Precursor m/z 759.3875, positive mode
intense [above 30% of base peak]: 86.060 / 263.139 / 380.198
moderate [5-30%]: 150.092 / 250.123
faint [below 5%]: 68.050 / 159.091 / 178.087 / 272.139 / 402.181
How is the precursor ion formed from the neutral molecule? [2M+H]+. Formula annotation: C22H25N3O3. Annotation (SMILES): COc1ccc(C(CNC(=O)C2CC(O)CN2)c2c[nH]c3ccccc23)cc1. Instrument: Bruker timsTOF Pro 2. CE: stepped 20/40/60 eV. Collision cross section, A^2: 275.5.
